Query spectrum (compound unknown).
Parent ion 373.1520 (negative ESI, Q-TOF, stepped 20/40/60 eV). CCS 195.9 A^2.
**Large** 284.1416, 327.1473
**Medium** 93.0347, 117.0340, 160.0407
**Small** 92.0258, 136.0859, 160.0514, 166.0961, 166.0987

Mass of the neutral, [M+HCOO]- basis: 373.1520 - 44.9982 = 328.1538 Da
Elemental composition C17H20N4O3 (+0.8 ppm, RDBE 10), picked from 45 formulas within 10 ppm.
Annotated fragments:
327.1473 C17H19N4O3-, loss of formic acid from the adduct (CH2O2)
284.1416 C16H18N3O2-, loss of C2H3NO3
166.0987 C8H12N3O-, loss of C10H9NO4
160.0407 C9H6NO2-, loss of C9H15N3O3
117.0340 C8H5O-, loss of C10H16N4O4
93.0347 C6H5O-, loss of C12H16N4O4
Annotated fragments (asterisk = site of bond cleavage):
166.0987 *Nc1cnn(CC2CCCO2)c1
160.0407 *C(=O)NC1COc2ccccc21
117.0340 *C1COc2ccccc21
93.0347 *Oc1ccccc1*
These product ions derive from O=C(Nc1cnn(CC2CCCO2)c1)NC1COc2ccccc21, molecular formula C17H20N4O3.
